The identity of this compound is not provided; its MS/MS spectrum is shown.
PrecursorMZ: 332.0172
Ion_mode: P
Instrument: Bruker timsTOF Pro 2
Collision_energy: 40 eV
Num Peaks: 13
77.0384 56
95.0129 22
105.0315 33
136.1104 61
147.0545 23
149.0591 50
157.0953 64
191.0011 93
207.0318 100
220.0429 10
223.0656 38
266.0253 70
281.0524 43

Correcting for [M+H]+, the parent compound comes out at 332.0172 - 1.0073 = 331.0099 Da.
Tolerance 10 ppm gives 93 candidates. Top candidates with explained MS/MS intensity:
C12H14NO4PS2 -0.8 ppm, 84%
C13H14ClNO3S2 -1.3 ppm, 90%
C7H15ClN5O2PS2 +1.8 ppm, 91%
C11H14Cl2F2NO2P -2.4 ppm, 90%
Tied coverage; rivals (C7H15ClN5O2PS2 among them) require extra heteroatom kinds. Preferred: C13H14ClNO3S2, -1.3 ppm, RDBE 7.
Explained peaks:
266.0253 C12H12NO2S2+, loss of CH3ClO
105.0315 C7H5O+, loss of C6H10ClNO2S2
77.0384 C6H5+, loss of C7H10ClNO3S2; phenyl
Proposed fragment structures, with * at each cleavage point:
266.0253 *c1ccc(S(=O)(=O)NCCc2ccccc2*)s1
105.0315 *c1ccccc1OC
77.0384 *c1ccccc1*
Final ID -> COc1ccccc1CCNS(=O)(=O)c1ccc(Cl)s1 | C13H14ClNO3S2
